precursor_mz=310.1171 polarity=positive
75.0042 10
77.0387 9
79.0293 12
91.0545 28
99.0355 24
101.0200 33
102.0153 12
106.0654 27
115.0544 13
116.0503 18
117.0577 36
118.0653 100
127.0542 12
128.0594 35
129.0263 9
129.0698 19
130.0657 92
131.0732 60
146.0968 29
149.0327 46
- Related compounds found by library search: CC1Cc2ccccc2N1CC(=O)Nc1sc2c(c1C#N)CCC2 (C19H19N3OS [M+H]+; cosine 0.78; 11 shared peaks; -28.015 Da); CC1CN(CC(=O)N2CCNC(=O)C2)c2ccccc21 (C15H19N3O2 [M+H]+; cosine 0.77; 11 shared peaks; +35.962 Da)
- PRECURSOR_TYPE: [M+H]+
- Possible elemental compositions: C12H24ClN3S2 (-0.6 ppm), C15H14F3N3O (+3.0 ppm), C12H23NO4S2 (+9.6 ppm); 38 CHNOPSFCl formulas within 10 ppm
- What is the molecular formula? C15H14F3N3O
- Predicted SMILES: CC1Cc2ccccc2N1C(=O)Cn1ccc(C(F)(F)F)n1
- Instrument: Bruker timsTOF Pro 2
- Energy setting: 60 eV
- CCS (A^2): 168.5
